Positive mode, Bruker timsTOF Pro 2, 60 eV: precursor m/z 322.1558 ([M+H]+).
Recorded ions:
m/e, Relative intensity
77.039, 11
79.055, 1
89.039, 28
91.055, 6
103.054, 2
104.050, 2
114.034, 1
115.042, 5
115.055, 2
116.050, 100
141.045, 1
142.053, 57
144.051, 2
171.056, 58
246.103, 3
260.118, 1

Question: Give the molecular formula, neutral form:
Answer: C19H19N3O2
Question: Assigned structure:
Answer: c1ccccc1-n1ccc(C(=O)Nc2cc(C)c(OC)cc2C)n1
